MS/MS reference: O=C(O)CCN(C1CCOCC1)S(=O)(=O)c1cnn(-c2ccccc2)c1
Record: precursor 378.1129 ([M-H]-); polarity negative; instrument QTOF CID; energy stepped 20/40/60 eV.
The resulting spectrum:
306.093 999
143.062 497
378.112 197
332.130 102
141.046 66
92.050 58
331.127 35
CCS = 185.1
